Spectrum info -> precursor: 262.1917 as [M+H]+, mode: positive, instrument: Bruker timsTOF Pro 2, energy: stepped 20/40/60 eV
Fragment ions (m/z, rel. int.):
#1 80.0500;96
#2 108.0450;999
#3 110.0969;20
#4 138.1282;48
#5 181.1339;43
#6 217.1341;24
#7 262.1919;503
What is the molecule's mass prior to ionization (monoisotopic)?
261.1841
Formula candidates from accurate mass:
C15H23N3O (+1.2 ppm), C13H28NO2P (-5.1 ppm), C14H28ClNO (-5.8 ppm); 5 CHNOPSFCl formulas within 10 ppm
Neutral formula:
C15H23N3O
Which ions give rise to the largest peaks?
181.1339 C10H17N2O+; 138.1282 C9H16N+; 108.0450 C6H6NO+; 80.0500 C5H6N+
Compound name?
N-[3-(dimethylamino)spiro[3.3]heptan-1-yl]-1-methyl-1H-pyrrole-2-carboxamide
Q: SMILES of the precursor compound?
CN(C)C1CC(NC(=O)c2cccn2C)C12CCC2
